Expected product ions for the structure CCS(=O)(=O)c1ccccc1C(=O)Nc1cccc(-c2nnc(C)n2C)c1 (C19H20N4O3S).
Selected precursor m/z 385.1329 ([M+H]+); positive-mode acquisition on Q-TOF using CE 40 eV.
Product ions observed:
Big peaks: 168.996 [C7H5O3S+] 291.125 [C17H15N4O+]
Mid-size peaks: 189.115 [C10H13N4+] 197.028 [C9H9O3S+] 215.094 [C11H11N4O+] 385.134 [C19H21N4O3S+]
Small peaks: 187.099 [C10H11N4+] 248.119 339.092 [C17H15N4O2S+]
CCS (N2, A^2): 187.4
